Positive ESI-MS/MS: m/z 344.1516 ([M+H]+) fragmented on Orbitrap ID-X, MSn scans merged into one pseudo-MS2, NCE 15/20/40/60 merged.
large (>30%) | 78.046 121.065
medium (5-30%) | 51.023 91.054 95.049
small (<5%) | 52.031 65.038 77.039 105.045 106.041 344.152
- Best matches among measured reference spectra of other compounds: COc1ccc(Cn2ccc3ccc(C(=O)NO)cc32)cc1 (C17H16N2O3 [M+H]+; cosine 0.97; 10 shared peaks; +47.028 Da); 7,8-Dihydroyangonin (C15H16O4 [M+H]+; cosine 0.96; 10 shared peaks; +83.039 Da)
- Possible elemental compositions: C9H19F6N5O2 (+0.1 ppm), C17H18FN5O2 (-0.4 ppm), C16H25NO5S (-3.0 ppm), C16H22FNO6 (+3.5 ppm); 26 CHNOPSFCl formulas within 5 ppm
- Neutral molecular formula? C17H18FN5O2
- Can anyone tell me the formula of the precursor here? C17H19FN5O2+
- Annotate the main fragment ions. 121.065 C8H9O+; 95.049 C6H7O+; 91.054 C7H7+; 77.039 C6H5+; 65.038 C5H5+
- Diagnostic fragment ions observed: 121.065 = methoxybenzyl, 91.054 = benzyl/tropylium, 77.039 = phenyl
- Equivalents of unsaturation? 11
- Which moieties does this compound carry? amide, methoxy, benzene ring, pyrazole
- Candidate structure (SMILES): COc1ccc(Cn2ccc(NC(=O)c3cnn(CCF)c3)n2)cc1
